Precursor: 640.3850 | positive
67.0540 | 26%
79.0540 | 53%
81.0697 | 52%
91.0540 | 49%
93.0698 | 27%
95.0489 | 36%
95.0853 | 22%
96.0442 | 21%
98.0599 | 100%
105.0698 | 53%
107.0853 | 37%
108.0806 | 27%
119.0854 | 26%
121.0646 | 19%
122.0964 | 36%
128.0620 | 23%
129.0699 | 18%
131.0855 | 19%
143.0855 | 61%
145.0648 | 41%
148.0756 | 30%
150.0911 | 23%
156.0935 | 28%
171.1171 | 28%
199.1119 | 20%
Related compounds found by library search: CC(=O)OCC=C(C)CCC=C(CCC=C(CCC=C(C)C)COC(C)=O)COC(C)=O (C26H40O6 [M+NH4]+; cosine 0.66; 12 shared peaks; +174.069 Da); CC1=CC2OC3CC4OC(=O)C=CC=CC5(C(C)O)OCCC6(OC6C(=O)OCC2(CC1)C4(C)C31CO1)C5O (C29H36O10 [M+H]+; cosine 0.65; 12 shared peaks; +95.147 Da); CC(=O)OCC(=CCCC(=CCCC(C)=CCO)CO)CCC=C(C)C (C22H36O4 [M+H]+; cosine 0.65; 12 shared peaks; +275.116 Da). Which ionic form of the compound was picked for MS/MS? [M+H]+. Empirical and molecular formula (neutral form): C37H53NO8. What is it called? Moxidectin. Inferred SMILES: CC(C)C=C(C)C1OC2(CC(=NOC)C1C)CC1CC(CC=C(C)CC(C)C=CC=C3COC4C(O)C(C)=CC(C(=O)O1)C34O)O2. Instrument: Orbitrap ID-X. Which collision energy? NCE 60%.
